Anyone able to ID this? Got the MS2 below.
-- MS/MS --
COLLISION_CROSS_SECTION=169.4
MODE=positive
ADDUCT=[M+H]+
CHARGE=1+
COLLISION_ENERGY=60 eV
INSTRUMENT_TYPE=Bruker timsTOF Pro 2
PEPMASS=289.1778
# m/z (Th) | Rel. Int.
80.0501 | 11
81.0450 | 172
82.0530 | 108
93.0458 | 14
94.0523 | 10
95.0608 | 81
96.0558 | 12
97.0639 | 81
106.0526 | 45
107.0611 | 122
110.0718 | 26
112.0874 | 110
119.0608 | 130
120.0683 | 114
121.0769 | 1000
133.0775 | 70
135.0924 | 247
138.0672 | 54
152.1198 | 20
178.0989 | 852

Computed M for [M+H]+: 289.1778 - 1.0073 = 288.1705
15 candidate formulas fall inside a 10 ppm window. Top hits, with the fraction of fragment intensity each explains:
C11H21FN6O2 -1.7 ppm, 70%
C14H20N6O +2.3 ppm, 100%
C12H25N4O2P -3.4 ppm, 68%
C11H24N6OS -9.4 ppm, 68%
C14H20N6O accounts for the largest share of fragment intensity and is selected (+2.3 ppm, RDBE 8).
Top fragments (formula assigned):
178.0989 C9H12N3O+, loss of C5H9N3
135.0924 C8H11N2+, loss of C6H10N4O
121.0769 C7H9N2+, loss of C7H12N4O
119.0608 C7H7N2+, loss of C7H14N4O
81.0450 C4H5N2+, loss of C10H16N4O
Best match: c1(NC(=O)NCC2CCn3ccnc3C2)cc(C)n(C)n1 [C14H20N6O]
